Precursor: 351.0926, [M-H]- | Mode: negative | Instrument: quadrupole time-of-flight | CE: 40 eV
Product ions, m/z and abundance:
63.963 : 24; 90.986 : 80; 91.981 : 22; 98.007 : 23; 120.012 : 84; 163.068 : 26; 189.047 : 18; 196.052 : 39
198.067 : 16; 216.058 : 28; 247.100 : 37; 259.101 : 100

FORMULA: C15H17FN4O3S
GROUPS: amide, sulfonamide, benzene ring, pyrazole, aryl fluoride
NAME: 2-(1,1-dioxo-1lambda6,2-thiazolidin-2-yl)-N-[1-(2-fluorophenyl)-5-methyl-1H-pyrazol-4-yl]acetamide
SMILES: Cc1c(NC(=O)CN2CCCS2(=O)=O)cnn1-c1ccccc1F
